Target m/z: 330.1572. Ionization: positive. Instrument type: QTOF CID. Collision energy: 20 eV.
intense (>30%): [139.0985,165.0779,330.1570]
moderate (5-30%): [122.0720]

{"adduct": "[M+H]+", "formula": "C16H19N5O3", "precursor_ion": "C16H20N5O3+", "smiles": "O=C(NCc1nnc2n1CCC2)NCC1COc2ccccc2O1", "name": "1-[(2,3-dihydro-1,4-benzodioxin-2-yl)methyl]-3-({5H,6H,7H-pyrrolo[2,1-c][1,2,4]triazol-3-yl}methyl)urea"}
